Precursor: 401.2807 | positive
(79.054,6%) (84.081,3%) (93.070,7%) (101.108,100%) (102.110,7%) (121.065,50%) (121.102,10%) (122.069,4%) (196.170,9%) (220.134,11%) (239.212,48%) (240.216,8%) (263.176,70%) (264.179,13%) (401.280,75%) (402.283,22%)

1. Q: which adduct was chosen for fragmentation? [M+H]+
2. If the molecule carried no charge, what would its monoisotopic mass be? 400.2726
3. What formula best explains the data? C24H36N2O3
4. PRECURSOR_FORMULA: C24H37N2O3+
5. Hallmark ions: 121.065 = methoxybenzyl
6. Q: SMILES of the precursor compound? COc1ccc(CCC(=O)N2CCCN(C(=O)CCC3CCCCC3)CC2)cc1
7. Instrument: Bruker timsTOF Pro 2
8. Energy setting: stepped 20/40/60 eV
9. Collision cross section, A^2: 195.0
